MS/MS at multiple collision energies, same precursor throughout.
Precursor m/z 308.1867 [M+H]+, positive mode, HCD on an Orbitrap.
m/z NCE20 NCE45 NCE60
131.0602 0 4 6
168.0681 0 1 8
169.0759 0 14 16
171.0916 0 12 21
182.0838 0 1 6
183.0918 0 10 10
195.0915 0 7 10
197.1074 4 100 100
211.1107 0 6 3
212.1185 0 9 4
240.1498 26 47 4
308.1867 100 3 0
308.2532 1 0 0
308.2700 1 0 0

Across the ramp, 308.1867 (C18H22N5+) is the base peak at the low end and 197.1074 (C13H13N2+) at the high end.
Question: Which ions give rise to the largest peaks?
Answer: 240.1498 C15H18N3+; 197.1074 C13H13N2+; 171.0916 C11H11N2+; 169.0759 C11H9N2+
Question: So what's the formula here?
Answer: C18H21N5
Question: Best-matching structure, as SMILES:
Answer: c1cnn(CCN2CCC(c3ccc4cccnc4n3)CC2)c1
